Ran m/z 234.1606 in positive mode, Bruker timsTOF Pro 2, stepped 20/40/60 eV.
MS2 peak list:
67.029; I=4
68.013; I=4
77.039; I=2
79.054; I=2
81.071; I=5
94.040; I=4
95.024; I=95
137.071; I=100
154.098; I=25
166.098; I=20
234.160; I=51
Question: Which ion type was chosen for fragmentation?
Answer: [M+H-H2O]+
Question: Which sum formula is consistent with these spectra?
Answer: C13H21N3O2
Question: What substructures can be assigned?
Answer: amide, alcohol, imidazole
Question: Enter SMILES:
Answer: CC(C)n1cnc(C(=O)NCC2CCCC2O)c1
Question: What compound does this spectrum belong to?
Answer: N-{[(1R,2S)-2-hydroxycyclopentyl]methyl}-1-(propan-2-yl)-1H-imidazole-4-carboxamide
